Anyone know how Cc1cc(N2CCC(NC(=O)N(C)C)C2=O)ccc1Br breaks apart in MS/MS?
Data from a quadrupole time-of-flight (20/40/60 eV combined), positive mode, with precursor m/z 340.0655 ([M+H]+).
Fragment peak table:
n M/Z RelativeIntensity label
1 72.0453 4 C3H6NO+
2 130.0660 6 C9H8N+
3 131.0733 2 C9H9N+
4 144.0815 12 C10H10N+
5 168.9656 5 C7H6Br+
6 173.0841 11 C11H11NO+
7 195.9761 8 C8H7BrN+
8 197.9921 10 C8H9BrN+
9 209.9553 2 C8H5BrNO+
10 216.0896 2 C12H12N2O2+
11 224.0071 4 C10H11BrN+
12 252.0023 28 C11H11BrNO+
13 267.0135 5 C11H12BrN2O+
14 295.0081 100 C12H12BrN2O2+
15 340.0655 19 C14H19BrN3O2+
CCS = 174.6
